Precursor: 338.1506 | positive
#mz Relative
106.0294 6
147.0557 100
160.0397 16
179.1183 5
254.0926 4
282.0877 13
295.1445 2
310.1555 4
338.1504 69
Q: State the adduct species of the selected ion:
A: [M+H]+
Q: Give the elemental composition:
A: C19H19N3O3
Q: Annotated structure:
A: CC(C)(C)c1ccc(O)c(NC(=O)c2cc(-c3cccnc3)on2)c1
Q: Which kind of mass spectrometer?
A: Bruker timsTOF Pro 2
Q: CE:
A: 20 eV
Q: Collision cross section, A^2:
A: 202.3
